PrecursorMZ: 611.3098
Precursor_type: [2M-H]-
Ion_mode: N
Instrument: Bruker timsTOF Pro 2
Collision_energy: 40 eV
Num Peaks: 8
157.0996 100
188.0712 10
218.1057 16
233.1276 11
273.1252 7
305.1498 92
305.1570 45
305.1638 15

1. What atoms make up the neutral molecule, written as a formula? C16H22N2O4
2. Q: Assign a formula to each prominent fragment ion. 305.1498 C16H21N2O4-; 273.1252 C15H17N2O3-; 233.1276 C13H17N2O2-; 188.0712 C11H10NO2-; 157.0996 C7H13N2O2-
3. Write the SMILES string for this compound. O=C(O)CCN1CCN(C(=O)Cc2ccc(OC)cc2)CC1
